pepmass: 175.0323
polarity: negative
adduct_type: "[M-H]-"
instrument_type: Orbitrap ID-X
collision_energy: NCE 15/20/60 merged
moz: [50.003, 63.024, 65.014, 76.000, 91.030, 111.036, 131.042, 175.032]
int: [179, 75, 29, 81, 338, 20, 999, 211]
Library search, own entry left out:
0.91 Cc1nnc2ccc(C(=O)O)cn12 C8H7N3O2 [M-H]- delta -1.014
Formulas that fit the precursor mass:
C6H6F2N2O2 (-0.9 ppm), C7H10FO2P (-3.8 ppm), C8H10ClFO (-4.8 ppm); 4 CHNOPSFCl formulas within 5 ppm
What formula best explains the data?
C6H6F2N2O2
Assign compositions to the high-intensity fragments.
131.042 C5H5F2N2-, 91.030 C5H3N2-
Which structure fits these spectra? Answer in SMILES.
Cn1cc(C(=O)O)c(C(F)F)n1
Annotated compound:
3-(DIFLUOROMETHYL)-1-METHYL-1H-PYRAZOLE-4-CARBOXYLIC ACID
